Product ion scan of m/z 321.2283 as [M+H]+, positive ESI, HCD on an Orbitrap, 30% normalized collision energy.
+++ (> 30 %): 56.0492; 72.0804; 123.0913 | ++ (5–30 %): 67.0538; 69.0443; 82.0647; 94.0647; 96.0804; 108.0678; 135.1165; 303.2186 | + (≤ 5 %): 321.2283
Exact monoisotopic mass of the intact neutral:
320.2212
Predicted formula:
C17H28N4O2
Annotate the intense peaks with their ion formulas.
94.0647 C6H8N+; 72.0804 C4H10N+; 56.0492 C3H6N+
Going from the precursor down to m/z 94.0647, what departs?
C11H21N3O2
Report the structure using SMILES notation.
C1CCC(CCCC(=O)N2CC(n3cc(C(C)O)nn3)C2)CC1
